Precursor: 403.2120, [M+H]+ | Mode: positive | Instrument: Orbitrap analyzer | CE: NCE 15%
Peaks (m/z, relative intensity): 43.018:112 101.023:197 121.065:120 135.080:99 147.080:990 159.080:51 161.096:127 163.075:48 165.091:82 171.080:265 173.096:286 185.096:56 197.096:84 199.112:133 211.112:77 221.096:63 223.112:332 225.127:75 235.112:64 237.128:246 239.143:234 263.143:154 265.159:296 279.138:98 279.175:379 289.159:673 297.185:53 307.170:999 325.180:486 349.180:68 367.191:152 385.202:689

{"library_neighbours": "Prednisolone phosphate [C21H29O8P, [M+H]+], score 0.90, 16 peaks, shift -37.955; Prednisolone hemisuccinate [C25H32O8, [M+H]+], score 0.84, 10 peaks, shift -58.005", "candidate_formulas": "C23H30O6 (+1.2 ppm), C17H23FN10O (+1.7 ppm), C16H33ClF2N4OS (+3.9 ppm), C15H33F2N4O2PS (+4.3 ppm); 48 CHNOPSFCl formulas within 5 ppm", "formula": "C23H30O6", "fragments": "385.202 C23H29O5+; 325.180 C21H25O3+; 307.170 C21H23O2+; 289.159 C21H21O+; 279.175 C20H23O+; 265.159 C19H21O+; 223.112 C16H15O+; 147.080 C10H11O+", "np_class": "Terpenoids; Steroids; Pregnane steroids", "groups": "ester, ketone, alcohol, steroid-type tetracycle", "name": "prednisolone acetate", "smiles": "CC(=O)OCC(=O)C1(O)CCC2C3CCC4=CC(=O)C=CC4(C)C3C(O)CC21C"}
